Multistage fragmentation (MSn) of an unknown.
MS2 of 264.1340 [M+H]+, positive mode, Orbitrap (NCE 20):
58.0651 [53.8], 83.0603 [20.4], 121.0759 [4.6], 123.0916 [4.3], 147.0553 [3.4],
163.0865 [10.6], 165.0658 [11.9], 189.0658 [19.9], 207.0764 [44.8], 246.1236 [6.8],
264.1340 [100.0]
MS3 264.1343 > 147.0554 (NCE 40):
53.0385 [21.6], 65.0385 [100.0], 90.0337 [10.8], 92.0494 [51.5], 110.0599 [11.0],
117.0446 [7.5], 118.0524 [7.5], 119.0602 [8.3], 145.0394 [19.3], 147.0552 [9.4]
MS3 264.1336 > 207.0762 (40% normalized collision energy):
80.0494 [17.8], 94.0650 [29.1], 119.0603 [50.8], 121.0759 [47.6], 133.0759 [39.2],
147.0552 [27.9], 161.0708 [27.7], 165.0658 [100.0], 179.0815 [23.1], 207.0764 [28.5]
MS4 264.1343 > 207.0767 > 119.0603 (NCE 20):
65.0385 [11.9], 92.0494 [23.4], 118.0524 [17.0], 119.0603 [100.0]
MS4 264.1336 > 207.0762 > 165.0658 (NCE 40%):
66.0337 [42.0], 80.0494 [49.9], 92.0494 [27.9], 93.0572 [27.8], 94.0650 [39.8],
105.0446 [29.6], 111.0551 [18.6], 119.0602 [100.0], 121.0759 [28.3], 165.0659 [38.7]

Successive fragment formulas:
C13H18N3O3+ -(C5H11NO2)-> C8H7N2O+
C13H18N3O3+ -(C3H7N)-> C10H11N2O3+ -(C3H4O3)-> C7H7N2+
C13H18N3O3+ -(C3H7N)-> C10H11N2O3+ -(C2H2O)-> C8H9N2O2+
1. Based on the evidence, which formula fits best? C13H17N3O3
2. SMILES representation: Cn1nccc1C1C(C(=O)O)CCC(=O)N1C1CC1
